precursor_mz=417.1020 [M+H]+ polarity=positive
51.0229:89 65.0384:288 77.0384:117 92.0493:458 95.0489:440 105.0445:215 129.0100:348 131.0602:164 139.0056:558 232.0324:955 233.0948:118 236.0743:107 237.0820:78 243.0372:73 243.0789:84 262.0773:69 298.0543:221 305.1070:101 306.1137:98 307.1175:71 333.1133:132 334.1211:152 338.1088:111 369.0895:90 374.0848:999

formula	C22H14ClFN6
precursor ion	C22H15ClFN6+
smiles	Fc1ccccc1-c1c(-c2nnnn2-c2ccccc2)cnn1-c1cccc(Cl)c1
instrument	Orbitrap ID-X
collision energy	60% (normalized)
